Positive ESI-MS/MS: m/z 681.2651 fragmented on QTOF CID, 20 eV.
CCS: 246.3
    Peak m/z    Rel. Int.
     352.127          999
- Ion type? [2M+Na]+
- Predicted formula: C17H19N3O4
- Assign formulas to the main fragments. 352.127 C17H19N3NaO4+
